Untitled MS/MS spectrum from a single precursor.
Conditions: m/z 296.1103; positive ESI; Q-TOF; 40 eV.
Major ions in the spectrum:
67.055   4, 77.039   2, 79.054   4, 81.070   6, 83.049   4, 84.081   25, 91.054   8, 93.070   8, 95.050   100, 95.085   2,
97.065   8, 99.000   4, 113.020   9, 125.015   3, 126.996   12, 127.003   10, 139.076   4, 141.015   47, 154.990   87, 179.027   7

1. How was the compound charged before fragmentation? [M+H-H2O]+
2. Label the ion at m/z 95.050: C6H7O+
3. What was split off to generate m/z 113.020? C9H13NO3
4. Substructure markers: 77.039 = phenyl
5. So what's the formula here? C15H17F2NO4
6. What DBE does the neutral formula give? 7
7. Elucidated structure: O=C(NCC(C(=O)O)C1CCOCC1)c1cc(F)cc(F)c1
